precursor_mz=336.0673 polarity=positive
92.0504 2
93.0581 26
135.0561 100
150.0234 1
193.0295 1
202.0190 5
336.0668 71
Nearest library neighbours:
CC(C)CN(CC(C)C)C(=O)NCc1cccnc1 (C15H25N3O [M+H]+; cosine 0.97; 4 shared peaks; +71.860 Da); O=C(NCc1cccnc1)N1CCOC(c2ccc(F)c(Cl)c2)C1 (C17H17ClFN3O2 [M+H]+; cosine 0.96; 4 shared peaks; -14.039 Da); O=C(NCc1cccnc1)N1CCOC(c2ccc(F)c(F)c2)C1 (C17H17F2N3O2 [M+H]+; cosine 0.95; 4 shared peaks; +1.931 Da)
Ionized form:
[M+H]+
What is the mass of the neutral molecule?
335.0592
Which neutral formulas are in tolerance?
C16H15Cl2N3O (+2.4 ppm), C10H15FN5O3PS (-5.1 ppm), C17H18ClNS2 (+9.3 ppm); 92 CHNOPSFCl formulas within 10 ppm
What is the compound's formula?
C16H15Cl2N3O
Elucidated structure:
O=C(NCc1cccnc1)N1CCc2c(Cl)cc(Cl)cc2C1
MS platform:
Bruker timsTOF Pro 2
Energy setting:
stepped 20/40/60 eV
CCS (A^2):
177.8
